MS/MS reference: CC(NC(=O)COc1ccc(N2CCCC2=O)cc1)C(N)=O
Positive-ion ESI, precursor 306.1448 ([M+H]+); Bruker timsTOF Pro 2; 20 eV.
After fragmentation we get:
178.0871	11
190.0872	4
204.1032	2
218.0822	2
261.1236	100
289.1187	16
306.1458	5
